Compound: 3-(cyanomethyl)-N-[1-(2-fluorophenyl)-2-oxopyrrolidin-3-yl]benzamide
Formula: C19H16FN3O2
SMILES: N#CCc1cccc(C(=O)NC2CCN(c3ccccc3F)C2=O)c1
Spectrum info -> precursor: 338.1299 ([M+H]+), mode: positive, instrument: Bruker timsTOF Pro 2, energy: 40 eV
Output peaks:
> 30 %: 116.0499, 144.0449 | 5–30 %: 89.0387, 122.0406, 124.0561, 150.0720, 178.0670
